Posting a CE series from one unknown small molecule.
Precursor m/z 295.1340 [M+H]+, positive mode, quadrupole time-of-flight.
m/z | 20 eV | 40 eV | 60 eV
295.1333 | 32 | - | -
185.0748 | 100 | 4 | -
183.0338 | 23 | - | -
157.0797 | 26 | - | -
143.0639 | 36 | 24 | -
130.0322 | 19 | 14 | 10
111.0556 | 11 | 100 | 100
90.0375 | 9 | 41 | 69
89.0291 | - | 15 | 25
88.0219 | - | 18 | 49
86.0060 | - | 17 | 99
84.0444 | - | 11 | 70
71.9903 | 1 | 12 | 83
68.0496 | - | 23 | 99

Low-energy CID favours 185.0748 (C8H13N2OS+), whereas high-energy CID favours 111.0556 (C5H7N2O+).
1. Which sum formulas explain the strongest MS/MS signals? 185.0748 C8H13N2OS+, 183.0338 C6H7N4OS+, 157.0797 C7H13N2S+, 143.0639 C6H11N2S+, 130.0322 C5H8NOS+, 111.0556 C5H7N2O+, 90.0375 C3H8NS+, 89.0291 C3H7NS+
2. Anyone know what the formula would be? C12H18N6OS
3. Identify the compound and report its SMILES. CCN(CC(C)C#N)C(=O)CSc1nnnn1C1CC1
